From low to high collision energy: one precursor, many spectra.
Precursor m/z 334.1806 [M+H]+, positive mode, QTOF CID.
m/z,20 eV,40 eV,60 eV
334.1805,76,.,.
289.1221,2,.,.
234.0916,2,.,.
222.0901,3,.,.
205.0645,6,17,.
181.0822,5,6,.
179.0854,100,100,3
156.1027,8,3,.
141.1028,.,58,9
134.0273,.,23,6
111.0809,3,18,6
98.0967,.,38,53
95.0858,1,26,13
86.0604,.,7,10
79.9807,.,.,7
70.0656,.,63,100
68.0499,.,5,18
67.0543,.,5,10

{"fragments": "205.0645 C7H13N2O3S+, 141.1028 C7H13N2O+, 134.0273 C4H8NO2S+, 111.0809 C7H11O+, 98.0967 C6H12N+, 95.0858 C7H11+, 86.0604 C4H8NO+, 70.0656 C4H8N+", "formula": "C14H27N3O4S", "smiles": "CCNS(=O)(=O)C1CCN(C(=O)NCCC2CCCCO2)C1"}
